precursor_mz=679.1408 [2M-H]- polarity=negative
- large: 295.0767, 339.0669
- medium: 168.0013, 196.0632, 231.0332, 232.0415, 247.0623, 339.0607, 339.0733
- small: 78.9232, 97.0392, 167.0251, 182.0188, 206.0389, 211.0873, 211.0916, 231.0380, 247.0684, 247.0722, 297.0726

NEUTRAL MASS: 340.0738
FORMULA: C14H14ClFN4O3
FRAGMENTS: 295.0767 C13H13ClFN4O-
GROUPS: carboxylic acid, amide, benzene ring, aryl fluoride, aryl chloride
SMILES: CC(C)(NC(=O)Cn1cc(C(=O)O)nn1)c1cccc(Cl)c1F
INSTRUMENT: Bruker timsTOF Pro 2
COLLISION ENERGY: 20/40/60 eV combined
CCS: 244.0
